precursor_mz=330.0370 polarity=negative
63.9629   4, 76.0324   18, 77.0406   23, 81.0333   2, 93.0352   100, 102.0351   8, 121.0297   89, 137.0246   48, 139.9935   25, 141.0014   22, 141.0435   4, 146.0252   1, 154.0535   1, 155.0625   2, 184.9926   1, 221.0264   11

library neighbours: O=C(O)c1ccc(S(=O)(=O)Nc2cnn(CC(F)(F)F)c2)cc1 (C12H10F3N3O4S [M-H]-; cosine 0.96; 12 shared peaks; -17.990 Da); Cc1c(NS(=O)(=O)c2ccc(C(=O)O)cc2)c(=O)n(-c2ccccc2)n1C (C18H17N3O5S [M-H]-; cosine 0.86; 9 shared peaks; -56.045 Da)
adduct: [M-H]-
neutral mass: 331.0438
candidate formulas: C12H11F2N3O4S (+1.3 ppm), C14H12ClF2NO4 (+6.0 ppm), C10H14ClF3N3O2P (-6.5 ppm), C12H14ClF4NOS (+6.6 ppm), C14H10ClN5O3 (-8.9 ppm); 93 CHNOPSFCl formulas within 10 ppm
formula: C12H11F2N3O4S
groups: carboxylic acid; sulfonamide; benzene ring; pyrazole
smiles: O=C(O)c1ccc(S(=O)(=O)Nc2cnn(CC(F)F)c2)cc1
instrument: Bruker timsTOF Pro 2
collision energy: 60 eV
ccs: 169.9
